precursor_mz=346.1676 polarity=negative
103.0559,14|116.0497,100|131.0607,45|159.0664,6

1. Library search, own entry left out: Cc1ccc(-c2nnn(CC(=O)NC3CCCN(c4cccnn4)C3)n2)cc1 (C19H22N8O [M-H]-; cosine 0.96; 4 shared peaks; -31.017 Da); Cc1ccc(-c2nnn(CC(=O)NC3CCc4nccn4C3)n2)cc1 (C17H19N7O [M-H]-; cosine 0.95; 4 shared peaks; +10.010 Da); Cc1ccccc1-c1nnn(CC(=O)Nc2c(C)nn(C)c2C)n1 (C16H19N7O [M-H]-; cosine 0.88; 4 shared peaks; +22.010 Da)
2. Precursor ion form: [M-H]-
3. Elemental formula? C20H21N5O
4. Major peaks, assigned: 159.0664 C8H7N4-; 116.0497 C8H6N-; 103.0559 C8H7-
5. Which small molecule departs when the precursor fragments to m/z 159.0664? C12H13NO
6. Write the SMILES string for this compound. Cc1ccc(-c2nnn(CC(=O)NCC3(c4ccccc4)CC3)n2)cc1
7. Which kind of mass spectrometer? Bruker timsTOF Pro 2
8. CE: 60 eV
9. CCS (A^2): 193.2
